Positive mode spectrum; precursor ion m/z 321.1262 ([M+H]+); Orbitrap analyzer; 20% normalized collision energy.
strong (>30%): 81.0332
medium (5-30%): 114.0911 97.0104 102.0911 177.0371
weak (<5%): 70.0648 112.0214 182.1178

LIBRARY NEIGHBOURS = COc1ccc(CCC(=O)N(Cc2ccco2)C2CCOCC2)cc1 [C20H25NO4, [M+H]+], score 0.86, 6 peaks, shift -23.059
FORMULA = C16H20N2O3S
SMILES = O=C(NCc1cccs1)N(Cc1ccco1)C1CCOCC1
